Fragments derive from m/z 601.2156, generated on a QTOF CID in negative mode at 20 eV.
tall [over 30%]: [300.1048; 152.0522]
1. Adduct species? [2M-H]-
2. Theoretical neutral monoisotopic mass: 301.1114
3. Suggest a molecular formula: C17H16FNO3
4. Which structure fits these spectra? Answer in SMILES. O=C(Cc1ccc(F)cc1)NCC(C(=O)O)c1ccccc1
5. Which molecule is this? 3-[2-(4-fluorophenyl)acetamido]-2-phenylpropanoic acid
